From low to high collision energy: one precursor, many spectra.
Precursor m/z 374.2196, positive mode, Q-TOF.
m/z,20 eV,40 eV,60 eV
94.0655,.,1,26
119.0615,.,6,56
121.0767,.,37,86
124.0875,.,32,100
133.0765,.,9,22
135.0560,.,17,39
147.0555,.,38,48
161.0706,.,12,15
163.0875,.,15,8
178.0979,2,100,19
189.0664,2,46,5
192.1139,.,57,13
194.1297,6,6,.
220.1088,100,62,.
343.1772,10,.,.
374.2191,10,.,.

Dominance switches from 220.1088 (C11H14N3O2+) to 124.0875 (C6H10N3+) across the collision energy range.
Q: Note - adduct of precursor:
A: [M+H]+
Q: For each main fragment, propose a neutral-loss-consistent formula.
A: 343.1772 C18H23N4O3+, 220.1088 C11H14N3O2+, 192.1139 C10H14N3O+, 189.0664 C10H9N2O2+, 178.0979 C9H12N3O+, 163.0875 C9H11N2O+, 161.0706 C9H9N2O+, 147.0555 C8H7N2O+
Q: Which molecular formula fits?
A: C19H27N5O3
Q: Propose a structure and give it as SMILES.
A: Cc1noc(C)c1CC(C)NC(=O)C1CCC(=O)N(C)C1c1cnn(C)c1
